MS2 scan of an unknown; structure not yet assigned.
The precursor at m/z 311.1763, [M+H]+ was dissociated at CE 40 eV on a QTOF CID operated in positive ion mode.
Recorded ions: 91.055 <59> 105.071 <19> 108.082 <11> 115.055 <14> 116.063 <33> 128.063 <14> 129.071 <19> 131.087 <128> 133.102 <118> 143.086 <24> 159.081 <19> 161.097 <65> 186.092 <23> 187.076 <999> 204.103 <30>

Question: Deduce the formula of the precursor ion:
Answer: C19H23N2O2+
Question: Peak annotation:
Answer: 187.076 C12H11O2+; 133.102 C10H13+; 131.087 C10H11+
Question: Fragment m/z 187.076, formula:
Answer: C12H11O2+
Question: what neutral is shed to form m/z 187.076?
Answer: C7H12N2
Question: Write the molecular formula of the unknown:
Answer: C19H22N2O2
Question: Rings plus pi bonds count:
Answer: 10
Question: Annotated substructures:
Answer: amide; nitrile; benzene ring; furan
Question: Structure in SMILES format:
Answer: C(#N)CC1CCC(NC(=O)c2oc3c(C)ccc(C)c3c2C)C1
Question: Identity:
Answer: N-[(1S,3R)-3-(cyanomethyl)cyclopentyl]-3,4,7-trimethyl-1-benzofuran-2-carboxamide
